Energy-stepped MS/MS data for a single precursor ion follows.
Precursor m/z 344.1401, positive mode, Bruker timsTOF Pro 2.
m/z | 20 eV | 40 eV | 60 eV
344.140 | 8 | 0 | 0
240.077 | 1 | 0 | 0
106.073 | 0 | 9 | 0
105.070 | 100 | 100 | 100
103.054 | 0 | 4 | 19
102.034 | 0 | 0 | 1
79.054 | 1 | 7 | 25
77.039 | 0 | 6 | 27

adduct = [M+H]+
fragments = 105.070 C8H9+, 103.054 C8H7+, 79.054 C6H7+, 77.039 C6H5+
formula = C21H17N3O2
smiles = Cc1ccc(Cn2cccc(NC(=O)c3cccc(C#N)c3)c2=O)cc1
